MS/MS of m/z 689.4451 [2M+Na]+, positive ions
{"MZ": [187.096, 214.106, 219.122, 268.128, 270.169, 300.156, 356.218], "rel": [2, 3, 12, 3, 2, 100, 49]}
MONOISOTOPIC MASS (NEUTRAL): 333.2277
Give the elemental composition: C16H27N7O
Which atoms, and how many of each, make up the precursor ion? C32H54N14NaO2+
Tentative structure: COCc1n[nH]c(C2CCCCN2Cc2ncnn2C(C)(C)C)n1
MS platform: Bruker timsTOF Pro 2
CE: 60 eV
CCS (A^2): 255.2
